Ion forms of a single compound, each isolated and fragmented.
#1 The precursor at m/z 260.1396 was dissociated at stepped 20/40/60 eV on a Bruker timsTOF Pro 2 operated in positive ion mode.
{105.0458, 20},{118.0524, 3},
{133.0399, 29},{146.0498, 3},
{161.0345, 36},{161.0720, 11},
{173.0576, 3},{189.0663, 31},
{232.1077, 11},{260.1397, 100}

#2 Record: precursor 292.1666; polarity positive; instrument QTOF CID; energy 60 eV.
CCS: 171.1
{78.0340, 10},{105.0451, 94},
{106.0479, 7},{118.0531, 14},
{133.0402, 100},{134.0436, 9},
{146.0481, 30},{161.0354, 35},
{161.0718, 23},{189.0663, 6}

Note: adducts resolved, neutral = 291.1585 from 260.1396 as [M+H-CH3OH]+, 291.1593 from 292.1666 as [M+H]+.
- Which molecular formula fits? C15H21N3O3
- What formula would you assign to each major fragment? from the [M+H-CH3OH]+ precursor, 189.0663 C10H9N2O2+, 161.0720 C9H9N2O+, 161.0345 C8H5N2O2+, 133.0399 C7H5N2O+, 105.0458 C6H5N2+
- Molecular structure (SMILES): CCN(CCOC)C(=O)c1ccc2c(c1)[nH]c(=O)n2CC
